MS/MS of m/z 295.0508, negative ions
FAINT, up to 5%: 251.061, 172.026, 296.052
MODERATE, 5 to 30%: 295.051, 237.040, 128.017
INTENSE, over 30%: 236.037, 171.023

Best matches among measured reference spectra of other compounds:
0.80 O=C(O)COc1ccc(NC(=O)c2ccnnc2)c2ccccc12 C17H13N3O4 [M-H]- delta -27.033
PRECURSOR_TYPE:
[M-H]-
Determine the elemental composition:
C11H12N4O4S
Fragment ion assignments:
251.061 C10H11N4O2S-, 171.023 C6H7N2O2S-, 128.017 C5H6NOS-
Identify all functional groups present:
carboxylic acid, amide, methoxy, pyrazole, thiazole
Compound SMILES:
COCc1nc(C(=O)Nc2ccn(CC(=O)O)n2)cs1
Instrument:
Bruker timsTOF Pro 2
CE:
20 eV
CCS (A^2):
190.6
